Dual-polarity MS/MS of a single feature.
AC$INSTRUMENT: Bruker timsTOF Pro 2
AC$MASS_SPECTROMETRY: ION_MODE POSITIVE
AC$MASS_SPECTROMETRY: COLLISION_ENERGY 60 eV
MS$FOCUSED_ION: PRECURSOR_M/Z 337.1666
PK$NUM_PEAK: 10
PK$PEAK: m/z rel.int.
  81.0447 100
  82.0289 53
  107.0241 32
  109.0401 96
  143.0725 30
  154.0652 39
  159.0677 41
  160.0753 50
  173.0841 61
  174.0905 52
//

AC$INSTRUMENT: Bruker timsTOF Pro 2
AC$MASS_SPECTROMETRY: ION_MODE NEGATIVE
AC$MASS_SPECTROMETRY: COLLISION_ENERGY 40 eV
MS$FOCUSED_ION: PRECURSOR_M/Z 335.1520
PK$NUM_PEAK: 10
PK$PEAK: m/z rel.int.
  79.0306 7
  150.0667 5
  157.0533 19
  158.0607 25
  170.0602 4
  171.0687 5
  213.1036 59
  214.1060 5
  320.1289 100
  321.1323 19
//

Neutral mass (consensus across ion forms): 336.1593 from 337.1666 as [M+H]+, 336.1593 from 335.1520 as [M-H]-
Formula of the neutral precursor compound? C19H20N4O2
Top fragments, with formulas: from the [M-H]- precursor, 320.1289 C18H16N4O2-, 213.1036 C13H13N2O-, 158.0607 C10H8NO-, 150.0667 C7H8N3O-, 79.0306 C4H3N2-
Report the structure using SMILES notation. c12ccc(OC)cc1c(C1CCN(C(=O)c3ccnnc3)CC1)c[nH]2
